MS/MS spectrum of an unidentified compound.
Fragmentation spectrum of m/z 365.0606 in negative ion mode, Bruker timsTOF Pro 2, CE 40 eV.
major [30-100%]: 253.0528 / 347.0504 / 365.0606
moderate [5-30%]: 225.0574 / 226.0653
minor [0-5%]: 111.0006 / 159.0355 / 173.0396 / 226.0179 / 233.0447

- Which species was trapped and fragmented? [M-H]-
- What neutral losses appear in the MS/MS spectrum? H2O (water) to 347.0504
- So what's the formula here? C19H12ClFN4O
- Moieties: amide; benzene ring; imidazole; pyrimidine; aryl fluoride; aryl chloride
- SMILES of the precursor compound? O=C(Nc1c(-c2ccc(F)cc2)nc2ncccn12)c1ccc(Cl)cc1
- Compound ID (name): 4-chloro-N-[2-(4-fluorophenyl)imidazo[1,2-a]pyrimidin-3-yl]benzamide
